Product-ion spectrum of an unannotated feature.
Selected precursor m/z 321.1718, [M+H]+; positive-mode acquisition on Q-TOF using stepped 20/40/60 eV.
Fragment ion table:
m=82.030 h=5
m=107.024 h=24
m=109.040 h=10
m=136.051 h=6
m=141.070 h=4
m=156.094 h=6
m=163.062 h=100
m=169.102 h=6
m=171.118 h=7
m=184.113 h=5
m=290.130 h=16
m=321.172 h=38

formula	C19H20N4O
smiles	Cc1cc(C)cc(C2=CCN(c3ncnc4onc(C)c34)CC2)c1
